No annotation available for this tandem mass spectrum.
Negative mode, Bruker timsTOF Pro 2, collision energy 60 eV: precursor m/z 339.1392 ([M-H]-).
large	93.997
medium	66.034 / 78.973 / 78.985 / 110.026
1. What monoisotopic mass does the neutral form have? 340.1457
2. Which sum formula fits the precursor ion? C16H23N2O4S-
3. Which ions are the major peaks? 110.026 C5H4NO2-, 93.997 CH4NO2S-, 78.985 CH3O2S-, 78.973 HNO2S-, 66.034 C4H4N-
4. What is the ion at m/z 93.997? CH4NO2S-
5. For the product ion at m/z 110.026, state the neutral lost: C11H19NO2S
6. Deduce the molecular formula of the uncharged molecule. C16H24N2O4S
7. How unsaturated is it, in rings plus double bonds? 6
8. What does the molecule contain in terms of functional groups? amide; sulfonamide; furan
9. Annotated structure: CS(=O)(=O)NCc1ccc(C(=O)NC2CCCC(C3CC3)C2)o1
